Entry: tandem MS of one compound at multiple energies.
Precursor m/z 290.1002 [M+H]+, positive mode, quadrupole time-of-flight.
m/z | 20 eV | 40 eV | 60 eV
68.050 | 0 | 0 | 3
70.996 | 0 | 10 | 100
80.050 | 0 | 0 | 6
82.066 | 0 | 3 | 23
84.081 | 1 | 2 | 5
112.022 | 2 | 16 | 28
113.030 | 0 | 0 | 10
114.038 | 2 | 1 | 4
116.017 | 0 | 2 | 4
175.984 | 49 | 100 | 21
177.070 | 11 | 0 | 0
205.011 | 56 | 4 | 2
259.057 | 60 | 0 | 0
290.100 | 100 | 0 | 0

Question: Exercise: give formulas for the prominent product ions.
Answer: 259.057 C10H15N2O2S2+, 205.011 C6H9N2O2S2+, 177.070 C6H13N2O2S+, 175.984 C5H6NO2S2+, 113.030 C5H7NS+, 112.022 C5H6NS+, 82.066 C5H8N+
Question: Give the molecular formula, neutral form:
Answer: C11H19N3O2S2
Question: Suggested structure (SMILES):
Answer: CNC1CCN(S(=O)(=O)c2sc(C)nc2C)CC1
